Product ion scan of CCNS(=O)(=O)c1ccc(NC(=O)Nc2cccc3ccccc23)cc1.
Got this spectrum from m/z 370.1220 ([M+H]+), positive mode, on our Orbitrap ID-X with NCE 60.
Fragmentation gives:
30-100%: [144.081]
5-30%: [92.049,93.057,108.044,117.070,143.073,145.065,155.060]
0-5%: [142.065,201.070]
